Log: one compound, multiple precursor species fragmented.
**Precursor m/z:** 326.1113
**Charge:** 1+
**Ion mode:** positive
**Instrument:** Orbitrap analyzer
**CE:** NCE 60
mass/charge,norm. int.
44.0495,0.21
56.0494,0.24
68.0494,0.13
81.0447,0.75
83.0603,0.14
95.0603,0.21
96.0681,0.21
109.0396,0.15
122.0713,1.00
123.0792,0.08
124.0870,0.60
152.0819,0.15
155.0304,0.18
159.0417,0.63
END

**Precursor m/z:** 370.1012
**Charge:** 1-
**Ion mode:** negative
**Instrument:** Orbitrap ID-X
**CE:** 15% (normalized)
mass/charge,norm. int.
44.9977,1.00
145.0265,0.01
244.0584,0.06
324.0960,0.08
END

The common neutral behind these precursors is 325.1040 from 326.1113 as [M+H]+; 325.1030 from 370.1012 as [M+HCOO]-.
formula	C15H14F3N3O2
fragments	from the [M+H]+ precursor, 159.0417 C8H6F3+; 124.0870 C6H10N3+; 122.0713 C6H8N3+; 81.0447 C4H5N2+; 56.0494 C3H6N+
smiles	O=C(C(O)c1cccc(C(F)(F)F)c1)N1CCn2ccnc2C1
